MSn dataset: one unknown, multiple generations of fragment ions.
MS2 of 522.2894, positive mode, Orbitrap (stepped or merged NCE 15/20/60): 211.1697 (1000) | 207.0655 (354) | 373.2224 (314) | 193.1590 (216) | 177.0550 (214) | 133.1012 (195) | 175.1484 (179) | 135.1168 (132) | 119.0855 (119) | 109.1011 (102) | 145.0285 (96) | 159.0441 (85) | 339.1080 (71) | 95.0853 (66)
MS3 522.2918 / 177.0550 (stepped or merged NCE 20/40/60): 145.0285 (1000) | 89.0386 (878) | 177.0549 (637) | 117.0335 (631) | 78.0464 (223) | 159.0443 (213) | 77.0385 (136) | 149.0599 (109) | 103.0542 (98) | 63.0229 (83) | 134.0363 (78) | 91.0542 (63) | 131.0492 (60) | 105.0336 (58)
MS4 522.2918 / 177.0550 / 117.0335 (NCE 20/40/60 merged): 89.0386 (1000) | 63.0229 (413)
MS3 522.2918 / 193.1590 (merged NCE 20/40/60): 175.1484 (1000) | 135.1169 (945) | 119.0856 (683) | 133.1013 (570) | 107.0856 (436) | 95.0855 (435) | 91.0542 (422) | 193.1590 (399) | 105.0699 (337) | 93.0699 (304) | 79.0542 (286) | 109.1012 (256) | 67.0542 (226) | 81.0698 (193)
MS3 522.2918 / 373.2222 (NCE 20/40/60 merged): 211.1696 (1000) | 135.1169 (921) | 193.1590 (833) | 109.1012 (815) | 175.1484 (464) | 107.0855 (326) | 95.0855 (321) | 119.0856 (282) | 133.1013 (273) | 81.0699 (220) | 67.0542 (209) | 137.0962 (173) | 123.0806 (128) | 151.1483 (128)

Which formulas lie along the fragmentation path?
C24H44NO11+, minus C11H23NO10 gives C13H21O+
C24H44NO11+, minus C5H11NO4 gives C19H33O7+
1. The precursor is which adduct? [M+NH4]+
2. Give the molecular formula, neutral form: C24H40O11
3. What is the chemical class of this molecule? Lipids and lipid-like molecules > Fatty Acyls > Fatty acyl glycosides
4. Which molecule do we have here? 2-Cyclohexen-1-one, 3,5,5-trimethyl-4-(3-((6-O-beta-D-xylopyranosyl-beta-D-glucopyranosyl)oxy)butyl)-
5. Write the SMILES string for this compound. CC1=CC(=O)CC(C)(C)C1CCC(C)OC1OC(COC2OCC(O)C(O)C2O)C(O)C(O)C1O
6. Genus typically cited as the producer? Salacia
